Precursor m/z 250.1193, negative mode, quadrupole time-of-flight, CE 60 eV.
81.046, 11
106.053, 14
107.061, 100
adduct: [M-H]-
candidate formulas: C12H17N3O3 (-1.7 ppm), C7H18ClN7O (+1.8 ppm), C10H16F3N3O (+8.1 ppm), C8H13N9O (+9.0 ppm); 9 CHNOPSFCl formulas within 10 ppm
formula: C12H17N3O3
precursor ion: C12H16N3O3-
fragments: 107.061 C6H7N2-; 81.046 C4H5N2-
smiles: CCN1C(=O)CC(C(=O)O)C1c1nccn1CC
